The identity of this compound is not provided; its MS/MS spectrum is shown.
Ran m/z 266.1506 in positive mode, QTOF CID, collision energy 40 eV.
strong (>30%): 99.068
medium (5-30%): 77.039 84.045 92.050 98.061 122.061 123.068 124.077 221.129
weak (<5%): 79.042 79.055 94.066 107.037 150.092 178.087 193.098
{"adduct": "[M+H]+", "neutral_mass": "265.1426", "precursor_ion": "C13H20N3O3+", "fragments": "124.077 C7H10NO+; 123.068 C7H9NO+; 122.061 C7H8NO+; 99.068 C5H9NO+; 84.045 C4H6NO+", "formula": "C13H19N3O3", "rdbe": "6", "groups": "amide, methoxy, tertiary amine, pyridine, morpholine", "smiles": "COc1cccc(CN2CCOC(C)C2C(N)=O)n1"}
